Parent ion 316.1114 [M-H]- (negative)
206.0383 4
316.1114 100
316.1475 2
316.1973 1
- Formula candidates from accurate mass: C11H20ClN7S (-0.8 ppm), C18H20ClNO2 (+1.3 ppm), C9H16FN9OS (+1.3 ppm), C16H19N3O2S (-3.5 ppm), C8H21ClFN7OS (-4.4 ppm); 23 CHNOPSFCl formulas within 5 ppm
- Top-ranked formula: C16H19N3O2S
- Equivalents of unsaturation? 9
- Identify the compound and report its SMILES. N(C(=O)C1CCCCC1)c1nc2ccc(NC(C)=O)cc2s1
- MS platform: Orbitrap ID-X
- CE: NCE 20%
